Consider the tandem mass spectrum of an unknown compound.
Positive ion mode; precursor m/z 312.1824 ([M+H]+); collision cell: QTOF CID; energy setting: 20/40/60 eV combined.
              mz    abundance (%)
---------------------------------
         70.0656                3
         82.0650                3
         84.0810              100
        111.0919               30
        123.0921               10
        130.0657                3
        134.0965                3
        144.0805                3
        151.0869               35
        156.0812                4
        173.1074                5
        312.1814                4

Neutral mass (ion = [M+H]+): 312.1824 - 1.0073 = 311.1751 Da.
Even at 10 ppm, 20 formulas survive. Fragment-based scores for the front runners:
C17H21N5O +1.6 ppm, 100%
C14H22FN5O2 -2.0 ppm, 98%
C15H26N3O2P -3.7 ppm, 98%
C14H25N5OS -9.2 ppm, 98%
Fragment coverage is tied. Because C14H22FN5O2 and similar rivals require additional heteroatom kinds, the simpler C17H21N5O is chosen (+1.6 ppm; RDBE 10).
Interpreting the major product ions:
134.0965 C9H12N+, loss of C8H10N4O
130.0657 C9H8N+, loss of C8H14N4O
84.0810 C5H10N+, loss of C12H12N4O
82.0650 C5H8N+, loss of C12H14N4O
Hit: 2-methyl-1-{1-[(pyrrolidin-2-yl)methyl]-1H-1,2,3-triazole-4-carbonyl}-2,3-dihydro-1H-indole, C17H21N5O, CC1Cc2ccccc2N1C(=O)c1cn(CC2CCCN2)nn1
